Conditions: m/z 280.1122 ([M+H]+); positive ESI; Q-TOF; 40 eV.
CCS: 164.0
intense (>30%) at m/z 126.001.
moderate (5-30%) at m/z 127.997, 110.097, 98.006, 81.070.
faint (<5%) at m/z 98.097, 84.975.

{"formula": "C13H17N3O2S", "smiles": "Cc1nc(C(=O)N2CC(=O)NC3CCCCC32)cs1", "name": "4-(2-methyl-1,3-thiazole-4-carbonyl)-decahydroquinoxalin-2-one"}
